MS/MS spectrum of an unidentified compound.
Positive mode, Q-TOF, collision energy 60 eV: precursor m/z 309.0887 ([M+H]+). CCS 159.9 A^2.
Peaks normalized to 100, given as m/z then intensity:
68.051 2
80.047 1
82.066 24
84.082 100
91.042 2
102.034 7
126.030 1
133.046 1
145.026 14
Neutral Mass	308.0806
Precursor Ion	C12H16F3N2O2S+
Fragments	145.026 C7H4F3+, 84.082 C5H10N+, 82.066 C5H8N+
Diagnostic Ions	84.082 = tetrahydropyridinium (piperidine type)
Formula	C12H15F3N2O2S
Rdbe	5
Groups	secondary amine; sulfonamide; benzene ring; piperidine; trifluoromethyl
Smiles	O=S(=O)(NC1CCNCC1)c1ccccc1C(F)(F)F
Name	N-(piperidin-4-yl)-2-(trifluoromethyl)benzene-1-sulfonamide
